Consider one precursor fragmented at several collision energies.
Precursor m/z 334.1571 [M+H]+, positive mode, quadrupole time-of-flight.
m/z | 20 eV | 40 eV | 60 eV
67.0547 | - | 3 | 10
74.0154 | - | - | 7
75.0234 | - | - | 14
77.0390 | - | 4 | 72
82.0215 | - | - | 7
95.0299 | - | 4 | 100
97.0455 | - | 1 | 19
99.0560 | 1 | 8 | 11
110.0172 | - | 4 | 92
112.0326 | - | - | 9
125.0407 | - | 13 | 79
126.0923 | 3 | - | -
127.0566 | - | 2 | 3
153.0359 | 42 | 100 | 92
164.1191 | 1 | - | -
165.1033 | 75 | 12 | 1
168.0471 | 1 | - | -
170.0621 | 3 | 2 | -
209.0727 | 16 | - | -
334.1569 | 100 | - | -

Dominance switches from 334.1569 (C17H21FN3O3+) to 95.0299 (C6H4F+) across the collision energy range.
1. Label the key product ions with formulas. 153.0359 C8H6FO2+, 125.0407 C7H6FO+, 99.0560 C4H7N2O+, 97.0455 C6H6F+, 95.0299 C6H4F+, 77.0390 C6H5+, 75.0234 C6H3+
2. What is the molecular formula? C17H20FN3O3
3. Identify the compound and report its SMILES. COc1cccc(C(=O)NC2CCC(Cc3nnc(C)o3)C2)c1F
